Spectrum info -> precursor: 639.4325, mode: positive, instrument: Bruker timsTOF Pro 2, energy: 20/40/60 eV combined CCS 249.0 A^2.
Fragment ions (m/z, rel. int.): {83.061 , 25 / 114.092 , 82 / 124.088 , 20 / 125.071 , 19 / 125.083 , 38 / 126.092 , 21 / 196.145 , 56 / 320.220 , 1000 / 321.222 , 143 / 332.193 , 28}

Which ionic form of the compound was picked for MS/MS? [2M+H]+. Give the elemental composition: C15H25N7O. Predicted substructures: secondary amine; tertiary amine; morpholine; imidazole. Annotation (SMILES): C(NCc1cnnn1C)C1OCCN(CC)C1c1cncn1C.
